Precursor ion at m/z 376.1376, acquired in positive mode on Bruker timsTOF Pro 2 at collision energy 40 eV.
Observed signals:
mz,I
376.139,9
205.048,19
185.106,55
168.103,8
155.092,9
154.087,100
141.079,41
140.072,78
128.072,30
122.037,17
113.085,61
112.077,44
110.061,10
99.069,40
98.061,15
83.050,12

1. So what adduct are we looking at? [M+H]+
2. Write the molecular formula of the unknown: C17H20F3NO5
3. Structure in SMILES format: O=C(COc1ccccc1OCC(F)(F)F)N1CCOCC12CCOC2
